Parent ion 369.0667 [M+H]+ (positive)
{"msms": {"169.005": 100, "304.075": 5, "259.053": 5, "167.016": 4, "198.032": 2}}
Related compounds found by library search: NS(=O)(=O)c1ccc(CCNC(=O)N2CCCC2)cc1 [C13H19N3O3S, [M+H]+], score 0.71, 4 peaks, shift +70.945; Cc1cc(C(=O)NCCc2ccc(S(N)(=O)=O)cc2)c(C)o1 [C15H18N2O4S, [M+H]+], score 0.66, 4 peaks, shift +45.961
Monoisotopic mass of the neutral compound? 368.0598
Formula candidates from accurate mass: C16H17ClN2O4S (-0.9 ppm), C16H10FN6O2P (+2.0 ppm), C11H11F3N4O7 (+3.9 ppm), C9H14ClF5N6S (-4.1 ppm), C10H21FO9S2 (-4.6 ppm); 86 CHNOPSFCl formulas within 5 ppm
Which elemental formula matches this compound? C16H17ClN2O4S
Product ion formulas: 169.005 C8H6ClO2+, 167.016 C8H7O2S+
Which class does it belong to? Benzenoids > Benzene and substituted derivatives > Benzenesulfonamides
Any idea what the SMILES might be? COc1ccc(Cl)cc1C(=O)NCCc1ccc(S(N)(=O)=O)cc1
Which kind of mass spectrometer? Orbitrap ID-X
Which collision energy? NCE 30
